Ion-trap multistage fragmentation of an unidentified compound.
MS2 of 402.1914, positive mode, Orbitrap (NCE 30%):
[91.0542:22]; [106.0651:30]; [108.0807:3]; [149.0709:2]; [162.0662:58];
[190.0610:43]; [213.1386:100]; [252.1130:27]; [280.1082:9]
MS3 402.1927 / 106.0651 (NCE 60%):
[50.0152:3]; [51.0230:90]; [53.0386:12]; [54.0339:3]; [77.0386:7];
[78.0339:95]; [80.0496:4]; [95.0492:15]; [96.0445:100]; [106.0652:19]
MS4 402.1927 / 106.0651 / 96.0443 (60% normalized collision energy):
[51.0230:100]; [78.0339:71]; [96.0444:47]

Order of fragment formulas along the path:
C23H24N5O2+, minus C16H16N4O2 gives C7H8N+
Question: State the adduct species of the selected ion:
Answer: [M+H]+
Question: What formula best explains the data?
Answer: C23H23N5O2
Question: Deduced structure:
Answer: C(C(=O)N(Cc1ccccc1)C(C)c1ccccn1)c1c(C)nc2cc[nH]n2c1=O
